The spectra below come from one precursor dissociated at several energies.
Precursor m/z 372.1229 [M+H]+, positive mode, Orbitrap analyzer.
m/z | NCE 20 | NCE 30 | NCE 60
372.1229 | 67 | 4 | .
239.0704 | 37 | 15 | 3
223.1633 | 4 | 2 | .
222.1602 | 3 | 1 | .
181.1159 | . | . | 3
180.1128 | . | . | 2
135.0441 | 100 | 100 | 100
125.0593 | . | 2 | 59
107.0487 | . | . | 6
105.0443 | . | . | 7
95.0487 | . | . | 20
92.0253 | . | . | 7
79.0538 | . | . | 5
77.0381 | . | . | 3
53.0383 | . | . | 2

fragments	135.0441 C8H7O2+, 95.0487 C6H7O+
formula	C23H17NO4
class	Phenylpropanoids and polyketides / Isoflavonoids
smiles	COc1cccc(C(=O)Nc2oc3ccccc3c(=O)c2-c2ccccc2)c1
name	3-methoxy-N-(4-oxo-3-phenyl-4H-chromen-2-yl)benzamide
